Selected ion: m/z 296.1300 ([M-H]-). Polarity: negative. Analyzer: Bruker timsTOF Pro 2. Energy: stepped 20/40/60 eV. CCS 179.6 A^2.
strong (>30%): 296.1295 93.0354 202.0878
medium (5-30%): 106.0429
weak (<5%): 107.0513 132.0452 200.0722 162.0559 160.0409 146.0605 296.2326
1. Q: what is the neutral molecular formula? C18H19NO3
2. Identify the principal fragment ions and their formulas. 202.0878 C12H12NO2-; 106.0429 C7H6O-; 93.0354 C6H5O-
3. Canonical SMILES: Cc1ccc(C(=O)N2CCC(Oc3ccccc3)C2)cc1O
